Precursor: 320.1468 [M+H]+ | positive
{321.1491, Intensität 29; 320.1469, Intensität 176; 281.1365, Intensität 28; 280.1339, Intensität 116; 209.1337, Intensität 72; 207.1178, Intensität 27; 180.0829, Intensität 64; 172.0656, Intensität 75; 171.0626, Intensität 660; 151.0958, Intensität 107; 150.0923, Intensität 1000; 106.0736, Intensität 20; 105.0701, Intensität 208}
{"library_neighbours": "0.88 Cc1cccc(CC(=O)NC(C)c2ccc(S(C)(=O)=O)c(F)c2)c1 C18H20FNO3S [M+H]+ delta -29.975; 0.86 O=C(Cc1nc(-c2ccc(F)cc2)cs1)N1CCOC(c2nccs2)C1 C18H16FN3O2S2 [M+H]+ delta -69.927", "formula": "C18H19F2NO2", "smiles": "Cc1ccccc1CC(=O)NC(C)c1cccc(OC(F)F)c1", "instrument": "Bruker timsTOF Pro 2", "collision_energy": "20 eV", "ccs": "171.4"}
